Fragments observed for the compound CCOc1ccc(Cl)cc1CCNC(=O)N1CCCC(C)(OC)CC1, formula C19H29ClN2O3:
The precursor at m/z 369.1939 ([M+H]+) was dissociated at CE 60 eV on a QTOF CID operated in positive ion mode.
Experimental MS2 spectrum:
83.0862 52 C6H11+
91.0547 60 C7H7+
93.0707 35 C7H9+
95.0862 91 C7H11+
96.0820 86 C6H10N+
110.0970 38 C7H12N+
112.1125 40 C7H14N+
155.0264 100 C8H8ClO+
Ion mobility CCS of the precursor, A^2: 183.8
